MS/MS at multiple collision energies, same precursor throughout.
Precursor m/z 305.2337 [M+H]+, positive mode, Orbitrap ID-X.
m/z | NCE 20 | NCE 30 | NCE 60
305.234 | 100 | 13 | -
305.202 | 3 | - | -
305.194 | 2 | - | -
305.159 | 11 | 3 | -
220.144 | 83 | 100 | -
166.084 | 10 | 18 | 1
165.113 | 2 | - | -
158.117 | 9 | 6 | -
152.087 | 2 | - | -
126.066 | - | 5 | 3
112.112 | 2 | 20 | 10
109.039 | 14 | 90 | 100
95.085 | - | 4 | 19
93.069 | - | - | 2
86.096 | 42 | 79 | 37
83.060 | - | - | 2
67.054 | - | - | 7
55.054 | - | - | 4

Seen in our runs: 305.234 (C17H29N4O+) tops the low-energy scan, 109.039 (C5H5N2O+) tops the high-energy scan.
FRAGMENTS: 220.144 C12H18N3O+; 112.112 C7H14N+; 109.039 C5H5N2O+; 95.085 C7H11+; 86.096 C5H12N+
FORMULA: C17H28N4O
SMILES: Cc1[nH]ncc1C(=O)NCC1(N2CCCCC2)CCCCC1
